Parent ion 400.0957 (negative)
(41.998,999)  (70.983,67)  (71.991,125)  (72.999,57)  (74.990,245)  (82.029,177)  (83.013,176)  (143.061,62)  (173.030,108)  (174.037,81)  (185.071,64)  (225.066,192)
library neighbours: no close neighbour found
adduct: [M-H]-
formula: C19H19N3O5S
diagnostic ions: 41.998 = cyanate
name: oxacillin
smiles: Cc1onc(-c2ccccc2)c1C(=O)NC1C(=O)N2C1SC(C)(C)C2C(=O)O
instrument: Orbitrap ID-X
collision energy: NCE 60
